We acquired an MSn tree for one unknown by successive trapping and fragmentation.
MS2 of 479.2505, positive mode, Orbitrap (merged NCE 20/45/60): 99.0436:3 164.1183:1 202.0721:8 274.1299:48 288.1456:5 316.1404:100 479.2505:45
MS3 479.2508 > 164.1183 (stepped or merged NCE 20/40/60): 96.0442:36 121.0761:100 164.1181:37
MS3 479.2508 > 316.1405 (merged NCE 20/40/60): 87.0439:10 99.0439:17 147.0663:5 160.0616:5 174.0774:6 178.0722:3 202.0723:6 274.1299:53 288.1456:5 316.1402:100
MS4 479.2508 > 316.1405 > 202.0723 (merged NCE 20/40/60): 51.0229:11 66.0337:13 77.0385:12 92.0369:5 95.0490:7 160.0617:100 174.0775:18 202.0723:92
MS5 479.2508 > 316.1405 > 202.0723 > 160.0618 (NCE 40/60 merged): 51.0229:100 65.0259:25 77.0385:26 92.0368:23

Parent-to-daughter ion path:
C24H31N8O3+ -(C15H17N5O3)-> C9H14N3+
C24H31N8O3+ -(C9H13N3)-> C15H18N5O3+ -(C6H10O2)-> C9H8N5O+ -(C2H2O)-> C7H6N5+
1. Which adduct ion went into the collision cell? [M+H]+
2. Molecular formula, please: C24H30N8O3
3. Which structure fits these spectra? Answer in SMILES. c1cccnc1N1CCN(C(=O)CCc2nnc3ccc(N4CCC5(CC4)OCCO5)nn23)CC1
